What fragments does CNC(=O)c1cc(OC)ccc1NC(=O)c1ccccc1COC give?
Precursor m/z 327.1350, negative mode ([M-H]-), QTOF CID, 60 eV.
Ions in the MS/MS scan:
strong (>30%): 107.0376 118.0300 [C7H4NO-] 134.0250 190.0390 [C9H6N2O3-] 194.0611 [C13H8NO-] 212.0724 222.0557 [C14H8NO2-]
medium (5-30%): 93.0343 106.0299 146.0254 [C8H4NO2-] 150.0562 [C8H8NO2-] 163.0514 [C8H7N2O2-] 164.0586 [C8H8N2O2-] 166.0674 191.0460 [C9H7N2O3-] 210.0565 211.0644 236.0605 248.0596 [C15H8N2O2-] 249.0684 [C15H9N2O2-]
CCS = 180.8
